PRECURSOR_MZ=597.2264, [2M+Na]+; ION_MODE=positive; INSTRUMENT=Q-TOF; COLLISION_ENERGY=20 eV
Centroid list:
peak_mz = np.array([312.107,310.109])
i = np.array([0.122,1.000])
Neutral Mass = 287.1191
Formula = C13H21NO4S
Precursor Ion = C26H42N2NaO8S2+
Fragments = 310.109 C13H21NNaO4S+
